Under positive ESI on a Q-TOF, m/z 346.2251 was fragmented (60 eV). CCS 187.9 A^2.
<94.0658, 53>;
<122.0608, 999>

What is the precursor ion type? [M+H]+
Write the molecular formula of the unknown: C18H27N5O2
For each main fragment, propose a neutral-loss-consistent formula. 122.0608 C7H8NO+; 94.0658 C6H8N+
What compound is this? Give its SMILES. Cc1c(C(=O)NC2CCCCC2Cc2nn(C)c(=O)n2C)ccn1C
